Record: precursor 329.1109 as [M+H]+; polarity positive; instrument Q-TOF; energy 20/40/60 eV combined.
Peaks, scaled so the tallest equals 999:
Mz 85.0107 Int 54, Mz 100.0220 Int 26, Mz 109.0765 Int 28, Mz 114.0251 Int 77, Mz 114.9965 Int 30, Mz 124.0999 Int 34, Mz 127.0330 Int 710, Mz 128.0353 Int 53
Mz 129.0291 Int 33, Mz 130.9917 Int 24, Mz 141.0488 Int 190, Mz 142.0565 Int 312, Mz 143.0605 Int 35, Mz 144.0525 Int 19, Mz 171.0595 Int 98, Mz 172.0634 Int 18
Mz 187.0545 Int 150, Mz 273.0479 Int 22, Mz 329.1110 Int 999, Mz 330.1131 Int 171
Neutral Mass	328.1028
Precursor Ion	C13H21N4O2S2+
Fragments	187.0545 C7H11N2O2S+, 171.0595 C7H11N2OS+, 142.0565 C6H10N2S+, 141.0488 C6H9N2S+, 127.0330 C5H7N2S+
Formula	C13H20N4O2S2
Rdbe	6
Groups	sulfonamide, imidazole, thiazole
Smiles	CC(C)Cn1cnc(S(=O)(=O)Nc2nc(C(C)C)cs2)c1
